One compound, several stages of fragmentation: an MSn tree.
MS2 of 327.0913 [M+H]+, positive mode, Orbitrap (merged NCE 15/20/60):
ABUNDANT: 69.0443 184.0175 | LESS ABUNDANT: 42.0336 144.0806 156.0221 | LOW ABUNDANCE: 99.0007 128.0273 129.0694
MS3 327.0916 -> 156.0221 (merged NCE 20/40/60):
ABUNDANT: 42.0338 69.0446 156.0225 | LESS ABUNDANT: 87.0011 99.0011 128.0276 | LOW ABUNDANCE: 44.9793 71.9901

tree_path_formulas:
C16H15N4O2S+ -(C11H9NO)-> C5H6N3OS+
Empirical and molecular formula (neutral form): C16H14N4O2S
Compound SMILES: Cc1n[nH]c(SCC(=O)Nc2ccc3ccccc3c2)nc1=O
